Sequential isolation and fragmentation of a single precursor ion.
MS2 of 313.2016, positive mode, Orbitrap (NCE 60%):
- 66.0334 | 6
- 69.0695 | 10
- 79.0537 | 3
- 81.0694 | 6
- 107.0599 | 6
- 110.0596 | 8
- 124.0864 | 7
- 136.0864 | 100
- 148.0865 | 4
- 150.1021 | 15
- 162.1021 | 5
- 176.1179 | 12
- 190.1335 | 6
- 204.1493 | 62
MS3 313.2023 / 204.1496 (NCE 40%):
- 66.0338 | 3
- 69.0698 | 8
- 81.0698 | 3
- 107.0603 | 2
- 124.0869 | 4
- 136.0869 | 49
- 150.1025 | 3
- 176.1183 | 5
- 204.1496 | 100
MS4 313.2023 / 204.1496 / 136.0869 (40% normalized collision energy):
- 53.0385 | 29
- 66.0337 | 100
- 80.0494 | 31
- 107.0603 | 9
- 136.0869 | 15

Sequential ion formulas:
C18H25N4O+, minus C6H7NO gives C12H18N3+, minus C5H8 gives C7H10N3+
Question: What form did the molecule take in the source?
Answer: [M+H]+
Question: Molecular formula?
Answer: C18H24N4O
Question: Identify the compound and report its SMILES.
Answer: Cc1cc(OCC2CCN(c3ncnc(C)c3C)CC2)ccn1
